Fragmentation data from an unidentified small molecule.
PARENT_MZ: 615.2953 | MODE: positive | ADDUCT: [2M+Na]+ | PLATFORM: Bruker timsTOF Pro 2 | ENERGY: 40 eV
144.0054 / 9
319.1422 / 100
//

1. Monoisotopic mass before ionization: 296.1525
2. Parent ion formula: C36H40N4NaO4+
3. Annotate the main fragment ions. 319.1422 C18H20N2NaO2+, 144.0054 C6H3NNaO2+
4. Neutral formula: C18H20N2O2
5. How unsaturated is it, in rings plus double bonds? 10
6. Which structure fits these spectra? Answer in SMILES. O=C(c1cccnc1O)N1CCCC1CCc1ccccc1
